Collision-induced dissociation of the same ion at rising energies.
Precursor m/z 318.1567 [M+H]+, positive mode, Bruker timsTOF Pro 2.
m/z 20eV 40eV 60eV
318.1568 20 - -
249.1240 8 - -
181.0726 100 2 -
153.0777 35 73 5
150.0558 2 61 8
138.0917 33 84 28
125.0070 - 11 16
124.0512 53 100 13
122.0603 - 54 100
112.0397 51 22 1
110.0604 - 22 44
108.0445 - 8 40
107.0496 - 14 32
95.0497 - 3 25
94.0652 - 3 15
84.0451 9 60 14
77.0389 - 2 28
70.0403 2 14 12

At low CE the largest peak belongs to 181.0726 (C7H9N4O2+); by high CE, 122.0603 (C7H8NO+) is largest.
Formula: C15H19N5O3
Smiles: CCOc1ccc(NC(=O)CNC(=O)CCn2cncn2)cc1
